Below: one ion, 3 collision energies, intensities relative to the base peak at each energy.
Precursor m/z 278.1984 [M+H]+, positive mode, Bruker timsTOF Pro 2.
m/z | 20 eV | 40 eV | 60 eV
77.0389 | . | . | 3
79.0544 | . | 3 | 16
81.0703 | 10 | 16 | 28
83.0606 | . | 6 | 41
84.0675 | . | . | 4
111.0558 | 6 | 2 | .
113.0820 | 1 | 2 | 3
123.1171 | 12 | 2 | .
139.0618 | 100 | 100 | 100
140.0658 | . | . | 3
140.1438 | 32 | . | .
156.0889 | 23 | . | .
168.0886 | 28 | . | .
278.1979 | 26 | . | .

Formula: C14H23N5O
Smiles: Cc1c(NC(=O)NC2CC2C2CCCCC2)nnn1C
